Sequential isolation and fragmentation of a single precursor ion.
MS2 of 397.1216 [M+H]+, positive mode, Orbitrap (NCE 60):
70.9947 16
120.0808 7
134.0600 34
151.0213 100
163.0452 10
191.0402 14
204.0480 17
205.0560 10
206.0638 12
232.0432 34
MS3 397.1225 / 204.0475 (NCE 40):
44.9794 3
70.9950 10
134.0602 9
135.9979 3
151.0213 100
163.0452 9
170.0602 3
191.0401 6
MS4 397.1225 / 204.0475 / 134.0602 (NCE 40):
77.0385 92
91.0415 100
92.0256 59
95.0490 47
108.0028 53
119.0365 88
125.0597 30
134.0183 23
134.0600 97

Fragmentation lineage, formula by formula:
C21H21N2O4S+, minus C10H11NO3 gives C11H10NOS+, minus C3H2S gives C8H8NO+
{"formula": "C21H20N2O4S", "class": "Organic acids and derivatives > Carboxylic acids and derivatives > Amino acids, peptides, and analogues", "name": "EiM08-12838", "smiles": "COc1cccc(-c2nc(C)c(C(=O)NC(Cc3ccccc3)C(=O)O)s2)c1"}
